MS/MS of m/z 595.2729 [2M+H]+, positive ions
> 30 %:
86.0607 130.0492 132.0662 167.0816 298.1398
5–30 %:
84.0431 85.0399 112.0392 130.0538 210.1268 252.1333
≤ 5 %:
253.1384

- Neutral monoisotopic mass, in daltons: 297.1325
- Based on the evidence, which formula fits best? C13H19N3O5
- What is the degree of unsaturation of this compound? 6
- Putative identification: 4-[(5-tert-butyl-1,2-oxazol-3-yl)carbamoyl]morpholine-2-carboxylic acid
- Structural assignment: CC(C)(C)c1cc(NC(=O)N2CCOC(C(=O)O)C2)no1
- Instrument: Bruker timsTOF Pro 2
- Which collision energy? 60 eV
- CCS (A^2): 231.8
